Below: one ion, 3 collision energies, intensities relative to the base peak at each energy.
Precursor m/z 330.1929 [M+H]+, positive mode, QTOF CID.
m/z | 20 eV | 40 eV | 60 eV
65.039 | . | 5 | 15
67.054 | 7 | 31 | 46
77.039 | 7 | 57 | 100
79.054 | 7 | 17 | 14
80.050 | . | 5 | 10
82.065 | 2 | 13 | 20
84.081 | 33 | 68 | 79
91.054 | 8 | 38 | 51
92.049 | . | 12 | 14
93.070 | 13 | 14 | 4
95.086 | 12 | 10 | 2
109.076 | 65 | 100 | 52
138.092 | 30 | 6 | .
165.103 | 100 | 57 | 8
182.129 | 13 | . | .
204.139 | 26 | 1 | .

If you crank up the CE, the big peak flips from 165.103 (C9H13N2O+) to 77.039 (C6H5+).
What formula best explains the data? C17H23N5O2
What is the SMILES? C#CCCC1(CCC(=O)NC2(c3noc(CC)n3)CCCC2)N=N1
